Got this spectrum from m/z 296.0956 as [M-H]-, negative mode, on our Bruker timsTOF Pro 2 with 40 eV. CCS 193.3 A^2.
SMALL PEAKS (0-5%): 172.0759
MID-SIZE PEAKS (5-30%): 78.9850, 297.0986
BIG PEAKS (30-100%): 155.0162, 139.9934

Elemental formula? C14H19NO4S. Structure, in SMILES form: CC1OCCC1(C)NC(=O)c1ccc(S(C)(=O)=O)cc1.
